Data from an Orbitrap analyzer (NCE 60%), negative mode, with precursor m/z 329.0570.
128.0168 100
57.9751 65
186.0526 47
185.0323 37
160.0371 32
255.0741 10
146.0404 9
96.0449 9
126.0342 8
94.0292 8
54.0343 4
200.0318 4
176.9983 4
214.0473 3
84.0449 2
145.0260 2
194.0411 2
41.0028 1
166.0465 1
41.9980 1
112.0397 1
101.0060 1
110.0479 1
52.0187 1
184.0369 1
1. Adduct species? [M-H]-
2. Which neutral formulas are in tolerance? C12H24ClO2PS2 (-0.3 ppm), C11H20ClFN2O2S2 (+1.2 ppm), C14H13F3N2O2S (-2.1 ppm), C10H19ClN2O6S (-2.9 ppm), C12H7F5N6 (-2.9 ppm); 50 CHNOPSFCl formulas within 5 ppm
3. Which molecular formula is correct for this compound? C14H13F3N2O2S
4. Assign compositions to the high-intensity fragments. 186.0526 C9H7F3N-, 160.0371 C7H5F3N-, 128.0168 C5H6NOS-, 96.0449 C5H6NO-, 94.0292 C5H4NO-, 57.9751 CNS-, 54.0343 C3H4N-
5. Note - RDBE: 8
6. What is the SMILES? Cc1nc(SCC(=O)Nc2cccc(C(F)(F)F)c2)oc1C
